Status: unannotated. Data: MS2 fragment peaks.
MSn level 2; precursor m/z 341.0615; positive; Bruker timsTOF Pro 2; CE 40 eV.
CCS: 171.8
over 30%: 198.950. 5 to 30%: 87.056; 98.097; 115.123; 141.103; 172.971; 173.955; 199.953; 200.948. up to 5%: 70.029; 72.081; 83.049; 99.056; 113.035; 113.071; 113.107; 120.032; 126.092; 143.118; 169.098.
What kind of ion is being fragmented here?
[M+H]+
Formula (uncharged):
C13H17BrN4O2
Structural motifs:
lactam; urea; pyridine; piperazine; aryl bromide
Connectivity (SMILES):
CC(C)C1C(=O)NCCN1C(=O)Nc1ccncc1Br
